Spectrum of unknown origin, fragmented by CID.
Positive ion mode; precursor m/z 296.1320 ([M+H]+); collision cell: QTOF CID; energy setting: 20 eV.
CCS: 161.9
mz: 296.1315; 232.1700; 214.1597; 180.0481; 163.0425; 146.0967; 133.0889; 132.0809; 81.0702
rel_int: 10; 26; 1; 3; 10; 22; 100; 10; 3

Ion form [M+H]+; neutral M computed as 296.1320 - 1.0073 = 295.1247.
Of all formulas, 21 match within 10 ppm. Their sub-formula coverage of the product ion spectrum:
C15H21NO3S +1.7 ppm, 100%
C9H22N5O2PS +5.2 ppm, 86%
C8H18FN7O2S +7.0 ppm, 93%
Formula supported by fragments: C15H21NO3S, +1.7 ppm, RDBE 6.
Formulas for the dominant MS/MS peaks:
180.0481 C9H10NOS+, loss of C6H12O2
163.0425 C6H11O3S+, loss of C9H11N
133.0889 C9H11N+, loss of C6H11O3S
132.0809 C9H10N+, loss of C6H12O3S
81.0702 C6H9+, loss of C9H13NO3S
Assigned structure Cc1ccc2c(c1)N(S(=O)(=O)CCC1CCCO1)CC2; molecular formula C15H21NO3S.
This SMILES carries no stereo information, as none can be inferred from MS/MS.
